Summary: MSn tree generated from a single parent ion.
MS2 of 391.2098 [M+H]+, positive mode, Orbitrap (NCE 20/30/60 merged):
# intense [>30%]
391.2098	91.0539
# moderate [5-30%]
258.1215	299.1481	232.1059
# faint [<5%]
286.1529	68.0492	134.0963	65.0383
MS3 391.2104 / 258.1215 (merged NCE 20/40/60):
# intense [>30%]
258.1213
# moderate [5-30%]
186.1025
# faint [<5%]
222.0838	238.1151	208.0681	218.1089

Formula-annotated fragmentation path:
C21H26F3N4+, minus C9H11N gives C12H15F3N3+
- Elemental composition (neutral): C21H25F3N4
- Putative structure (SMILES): C1CCCc2c(nc(N3CCN(Cc4ccccc4)CC3)nc2C(F)(F)F)C1
